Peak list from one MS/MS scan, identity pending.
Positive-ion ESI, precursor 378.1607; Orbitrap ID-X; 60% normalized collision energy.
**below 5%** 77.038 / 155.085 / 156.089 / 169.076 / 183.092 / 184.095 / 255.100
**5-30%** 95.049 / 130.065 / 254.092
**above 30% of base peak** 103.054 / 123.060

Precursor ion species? [M+H]+. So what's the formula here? C22H20FN3O2. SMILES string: Cc1[nH]c2ccccc2c1C1=C(NCCc2ccc(F)cc2)C(=O)N(C)C1=O. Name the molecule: IM-12.
